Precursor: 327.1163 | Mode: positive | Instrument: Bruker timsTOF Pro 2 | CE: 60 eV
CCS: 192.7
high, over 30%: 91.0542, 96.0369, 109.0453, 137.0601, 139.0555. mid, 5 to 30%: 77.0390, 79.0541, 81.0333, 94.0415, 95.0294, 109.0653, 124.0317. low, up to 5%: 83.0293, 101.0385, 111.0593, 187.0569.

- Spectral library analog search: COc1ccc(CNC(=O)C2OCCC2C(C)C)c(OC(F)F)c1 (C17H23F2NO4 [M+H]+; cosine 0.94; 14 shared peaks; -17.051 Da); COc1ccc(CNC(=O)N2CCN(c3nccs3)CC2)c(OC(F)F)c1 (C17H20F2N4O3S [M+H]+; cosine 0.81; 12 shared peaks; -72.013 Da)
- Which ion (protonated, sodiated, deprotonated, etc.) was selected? [M+H]+
- Molecule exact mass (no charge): 326.1078
- Candidate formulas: C18H15F5 (-1.1 ppm), C8H16F2N8O2S (+1.6 ppm), C15H16F2N2O4 (+3.7 ppm), C17H23ClO2S (-5.2 ppm), C12H20ClF5O2 (+5.6 ppm); 65 CHNOPSFCl formulas within 10 ppm
- Composition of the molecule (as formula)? C15H16F2N2O4
- Deduce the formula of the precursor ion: C15H17F2N2O4+
- Peak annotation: 139.0555 C8H8FO+, 137.0601 C8H9O2+, 109.0453 C7H6F+
- SMILES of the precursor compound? COc1ccc(CNC(=O)NCc2ccco2)c(OC(F)F)c1
